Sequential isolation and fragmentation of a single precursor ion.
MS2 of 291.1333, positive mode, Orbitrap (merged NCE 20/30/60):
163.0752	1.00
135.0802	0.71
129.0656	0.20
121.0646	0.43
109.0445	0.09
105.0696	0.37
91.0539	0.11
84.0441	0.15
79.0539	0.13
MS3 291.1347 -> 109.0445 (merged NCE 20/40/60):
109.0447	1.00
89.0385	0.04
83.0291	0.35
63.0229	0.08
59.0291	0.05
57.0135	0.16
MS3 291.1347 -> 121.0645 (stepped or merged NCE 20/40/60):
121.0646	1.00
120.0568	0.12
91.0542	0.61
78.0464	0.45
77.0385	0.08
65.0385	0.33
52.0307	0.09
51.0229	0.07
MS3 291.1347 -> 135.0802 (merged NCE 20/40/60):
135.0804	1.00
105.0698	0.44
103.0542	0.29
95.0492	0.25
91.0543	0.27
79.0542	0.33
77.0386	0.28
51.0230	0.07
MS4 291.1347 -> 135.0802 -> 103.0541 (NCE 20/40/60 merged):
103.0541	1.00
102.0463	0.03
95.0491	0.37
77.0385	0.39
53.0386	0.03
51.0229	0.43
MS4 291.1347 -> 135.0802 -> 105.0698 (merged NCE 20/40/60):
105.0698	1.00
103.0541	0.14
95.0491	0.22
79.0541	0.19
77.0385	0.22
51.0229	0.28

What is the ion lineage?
C15H19N2O4+ -(C7H10N2O3)-> C8H9O+
C15H19N2O4+ -(C6H8N2O3)-> C9H11O+ -(CH4O)-> C8H7+
C15H19N2O4+ -(C6H8N2O3)-> C9H11O+ -(CH2O)-> C8H9+
{"adduct": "[M+H]+", "formula": "C15H18N2O4", "smiles": "COc1cccc(CCC(=O)NC2CCC(=O)NC2=O)c1"}
